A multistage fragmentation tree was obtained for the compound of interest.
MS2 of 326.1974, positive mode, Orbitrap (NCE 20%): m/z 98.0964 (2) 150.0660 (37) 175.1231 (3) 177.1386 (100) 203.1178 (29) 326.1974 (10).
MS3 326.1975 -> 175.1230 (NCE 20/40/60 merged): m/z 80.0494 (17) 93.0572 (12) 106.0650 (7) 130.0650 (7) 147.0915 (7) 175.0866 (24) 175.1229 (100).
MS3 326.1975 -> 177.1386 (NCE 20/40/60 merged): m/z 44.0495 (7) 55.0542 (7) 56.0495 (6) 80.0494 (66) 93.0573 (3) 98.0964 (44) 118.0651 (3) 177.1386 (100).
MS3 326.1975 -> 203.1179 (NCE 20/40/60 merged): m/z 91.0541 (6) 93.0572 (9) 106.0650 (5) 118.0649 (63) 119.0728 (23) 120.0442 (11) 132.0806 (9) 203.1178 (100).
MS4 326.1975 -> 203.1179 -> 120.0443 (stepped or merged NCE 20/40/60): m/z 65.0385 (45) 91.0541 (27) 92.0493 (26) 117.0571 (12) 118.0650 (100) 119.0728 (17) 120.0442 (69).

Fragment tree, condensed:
C18H24N5O+ -(C7H9N3O)-> C11H15N2+
C18H24N5O+ -(C7H7N3O)-> C11H17N2+
C18H24N5O+ -(C6H9N3)-> C12H15N2O+ -(C5H9N)-> C7H6NO+
adduct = [M+H]+
formula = C18H23N5O
smiles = Cc1nccc(CNC(=O)N2CCCCCC2c2ccncc2)n1
name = N-[(2-methylpyrimidin-4-yl)methyl]-2-(pyridin-4-yl)azepane-1-carboxamide
